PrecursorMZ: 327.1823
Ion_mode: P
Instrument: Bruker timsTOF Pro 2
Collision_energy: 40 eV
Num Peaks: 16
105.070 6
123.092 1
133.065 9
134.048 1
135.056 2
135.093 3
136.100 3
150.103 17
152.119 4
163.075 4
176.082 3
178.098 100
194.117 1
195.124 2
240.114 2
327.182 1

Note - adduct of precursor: [M+H]+. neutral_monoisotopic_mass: 326.1743. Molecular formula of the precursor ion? C18H23N4O2+. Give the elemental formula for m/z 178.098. C9H12N3O+. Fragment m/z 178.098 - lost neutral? C9H11NO. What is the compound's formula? C18H22N4O2. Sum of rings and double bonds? 10. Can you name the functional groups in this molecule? aniline nitrogen; urea; benzene ring; pyridine. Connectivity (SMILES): CN(C)c1cc(CNC(=O)NC2CCOc3ccccc32)ccn1. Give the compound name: 1-(3,4-dihydro-2H-1-benzopyran-4-yl)-3-{[2-(dimethylamino)pyridin-4-yl]methyl}urea.
